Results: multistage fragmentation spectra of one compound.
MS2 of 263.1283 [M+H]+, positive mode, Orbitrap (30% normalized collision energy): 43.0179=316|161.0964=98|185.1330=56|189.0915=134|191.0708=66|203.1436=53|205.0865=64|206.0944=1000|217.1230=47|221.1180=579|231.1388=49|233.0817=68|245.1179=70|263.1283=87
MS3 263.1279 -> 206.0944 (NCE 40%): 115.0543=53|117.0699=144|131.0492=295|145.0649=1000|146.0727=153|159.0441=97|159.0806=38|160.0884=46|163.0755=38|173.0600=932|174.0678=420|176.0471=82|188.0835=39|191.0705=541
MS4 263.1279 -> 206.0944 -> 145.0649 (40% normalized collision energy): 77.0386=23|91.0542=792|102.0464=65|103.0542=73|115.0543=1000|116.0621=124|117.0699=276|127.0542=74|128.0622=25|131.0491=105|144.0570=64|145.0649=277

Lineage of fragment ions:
C15H19O4+ -(C3H5O)-> C12H14O3+ -(C2H5O2)-> C10H9O+
1. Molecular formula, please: C15H18O4
2. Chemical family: Organoheterocyclic compounds > Benzopyrans > 1-benzopyrans
3. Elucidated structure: COc1cc(C(C)=O)c(OC)c2c1OC(C)(C)C=C2
4. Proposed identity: Ethanone, 1-(5,8-dimethoxy-2,2-dimethyl-2H-1-benzopyran-6-yl)-
